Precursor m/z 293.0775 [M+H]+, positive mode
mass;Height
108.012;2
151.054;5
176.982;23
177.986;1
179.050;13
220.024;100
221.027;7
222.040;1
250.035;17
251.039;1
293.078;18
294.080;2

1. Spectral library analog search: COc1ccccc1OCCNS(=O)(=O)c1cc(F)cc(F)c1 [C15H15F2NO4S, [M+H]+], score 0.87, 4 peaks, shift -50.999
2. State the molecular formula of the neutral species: C11H14F2N2O3S
3. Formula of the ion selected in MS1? C11H15F2N2O3S+
4. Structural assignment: CN(C)C(=O)CN(C)S(=O)(=O)c1c(F)cccc1F
5. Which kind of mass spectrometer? Bruker timsTOF Pro 2
6. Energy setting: 20 eV
7. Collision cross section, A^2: 154.8
